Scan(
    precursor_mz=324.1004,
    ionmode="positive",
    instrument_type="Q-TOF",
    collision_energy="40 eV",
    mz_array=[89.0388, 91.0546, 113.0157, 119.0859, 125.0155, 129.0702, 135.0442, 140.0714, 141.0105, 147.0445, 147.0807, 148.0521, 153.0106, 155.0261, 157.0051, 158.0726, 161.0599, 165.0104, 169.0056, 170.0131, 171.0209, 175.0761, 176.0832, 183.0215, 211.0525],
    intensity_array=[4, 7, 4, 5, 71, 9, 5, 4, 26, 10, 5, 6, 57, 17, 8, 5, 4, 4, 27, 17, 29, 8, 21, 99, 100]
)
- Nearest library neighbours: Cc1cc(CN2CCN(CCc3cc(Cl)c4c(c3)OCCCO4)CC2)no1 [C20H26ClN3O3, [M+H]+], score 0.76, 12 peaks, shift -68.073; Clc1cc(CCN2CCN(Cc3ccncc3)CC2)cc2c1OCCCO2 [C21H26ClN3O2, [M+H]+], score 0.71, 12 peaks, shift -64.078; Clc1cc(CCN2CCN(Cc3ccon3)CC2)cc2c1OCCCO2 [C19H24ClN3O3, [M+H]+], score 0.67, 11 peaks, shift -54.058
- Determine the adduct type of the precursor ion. [M+H]+
- Formulas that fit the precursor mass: C16H18ClNO4 (+2.1 ppm), C22H13NO2 (-4.7 ppm), C14H15ClFN5O (-5.5 ppm), C7H17ClF3N7S (+7.6 ppm), C19H14FNO3 (-8.2 ppm); 62 CHNOPSFCl formulas within 10 ppm
- Give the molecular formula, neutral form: C16H18ClNO4
- Determine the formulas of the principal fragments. 211.0525 C11H12ClO2+, 183.0215 C9H8ClO2+, 125.0155 C7H6Cl+
- Going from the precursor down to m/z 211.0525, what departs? C5H7NO2
- Predicted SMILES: CC1CC(=O)N(CCc2cc(Cl)c3c(c2)OCCCO3)C1=O
